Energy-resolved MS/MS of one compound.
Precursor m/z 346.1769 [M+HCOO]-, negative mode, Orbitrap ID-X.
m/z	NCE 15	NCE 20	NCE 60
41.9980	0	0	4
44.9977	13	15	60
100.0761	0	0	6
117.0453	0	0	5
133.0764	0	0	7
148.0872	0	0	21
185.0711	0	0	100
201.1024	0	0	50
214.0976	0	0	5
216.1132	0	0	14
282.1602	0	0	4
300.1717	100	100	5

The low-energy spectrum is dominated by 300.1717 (C17H22N3O2-), the high-energy spectrum by 185.0711 (C11H9N2O-).
Peak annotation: 300.1717 C17H22N3O2-; 216.1132 C12H14N3O-; 201.1024 C12H13N2O-; 185.0711 C11H9N2O-; 148.0872 C8H10N3-
Provide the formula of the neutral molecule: C17H23N3O2
Which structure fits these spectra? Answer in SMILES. CCCCC(=O)NN=C(C)c1cccc(NC(=O)C2CC2)c1
